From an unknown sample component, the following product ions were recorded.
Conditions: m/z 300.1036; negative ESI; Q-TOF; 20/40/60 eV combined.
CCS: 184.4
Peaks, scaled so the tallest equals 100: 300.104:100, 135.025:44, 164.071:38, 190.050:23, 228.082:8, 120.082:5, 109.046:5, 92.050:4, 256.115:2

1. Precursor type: [M-H]-
2. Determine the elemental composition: C17H16FNO3
3. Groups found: carboxylic acid, amide, benzene ring, aryl fluoride
4. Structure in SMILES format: O=C(Cc1ccc(F)cc1)Nc1ccc(CCC(=O)O)cc1
